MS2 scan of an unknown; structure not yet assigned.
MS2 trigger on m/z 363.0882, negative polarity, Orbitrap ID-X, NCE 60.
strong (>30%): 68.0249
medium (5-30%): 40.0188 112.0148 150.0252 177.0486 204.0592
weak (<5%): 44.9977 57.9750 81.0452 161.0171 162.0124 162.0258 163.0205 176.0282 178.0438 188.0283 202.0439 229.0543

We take [M+HCOO]-, so the intact neutral weighs 363.0882 - 44.9982 = 318.0900 Da.
Mass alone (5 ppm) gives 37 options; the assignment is C13H14N6O2S, error +0.3 ppm, RDBE 10.
Sub-formulas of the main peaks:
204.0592 C10H10N3S-, loss of C4H5N3O4
178.0438 C8H8N3S-, loss of C6H7N3O4
177.0486 C9H9N2S-, loss of C5H6N4O4
150.0252 C7H6N2S-, loss of C7H9N4O4
112.0148 C3H2N3O2-, loss of C11H13N3O2S
68.0249 C2H2N3-, loss of C12H13N3O4S
40.0188 C2H2N-, loss of C12H13N5O4S
Annotated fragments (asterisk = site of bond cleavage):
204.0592 *CCNc1ncnc2sc(CC)cc12
178.0438 *Nc1ncnc2sc(CC)cc12
150.0252 *Cc1cc2c(*)ncnc2s1
112.0148 *n1cc(C(=O)O)nn1
The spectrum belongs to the C13H14N6O2S compound C(CNc1ncnc2sc(CC)cc12)n1cc(C(=O)O)nn1.
